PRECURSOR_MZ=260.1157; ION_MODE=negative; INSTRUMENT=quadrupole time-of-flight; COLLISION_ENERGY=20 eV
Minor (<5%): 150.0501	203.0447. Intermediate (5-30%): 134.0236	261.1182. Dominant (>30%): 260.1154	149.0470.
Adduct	[M-H]-
Neutral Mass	261.1226
Candidate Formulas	C12H15N5O2 (+1.5 ppm), C7H18F3N5S (-2.0 ppm), C6H17F2N5O4 (-7.2 ppm); 11 CHNOPSFCl formulas within 10 ppm
Formula	C12H15N5O2
Fragments	149.0470 C6H5N4O-
Groups	amide, pyrazole, pyrimidine
Smiles	Cn1cnc2c(C(=O)NC3CC3(C)C)n[nH]c2c1=O
